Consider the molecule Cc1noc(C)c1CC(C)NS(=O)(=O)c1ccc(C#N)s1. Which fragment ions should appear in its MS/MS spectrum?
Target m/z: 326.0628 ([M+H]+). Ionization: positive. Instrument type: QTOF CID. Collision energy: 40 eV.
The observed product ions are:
above 30% of base peak	81.058 [C5H7N+]	96.081 [C6H10N+]	171.953 [C5H2NO2S2+]
5-30%	79.055	80.051 [C5H6N+]	94.065 [C6H8N+]	95.073 [C6H9N+]	95.991	107.991 [C5H2NS+]	111.092 [C6H11N2+]	123.986	138.092 [C8H12NO+]
CCS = 173.0
